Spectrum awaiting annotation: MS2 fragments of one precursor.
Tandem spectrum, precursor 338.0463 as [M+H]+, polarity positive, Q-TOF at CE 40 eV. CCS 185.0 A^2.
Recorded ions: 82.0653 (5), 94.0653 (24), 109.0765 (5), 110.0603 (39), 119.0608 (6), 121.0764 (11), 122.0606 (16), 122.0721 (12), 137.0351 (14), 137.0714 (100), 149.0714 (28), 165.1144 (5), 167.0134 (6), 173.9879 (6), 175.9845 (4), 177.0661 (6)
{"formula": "C15H13Cl2N3O2", "groups": "amide; benzene ring; pyrimidine; aryl chloride", "smiles": "O=C(Cn1cnc2c(c1=O)CCC2)Nc1ccc(Cl)c(Cl)c1"}
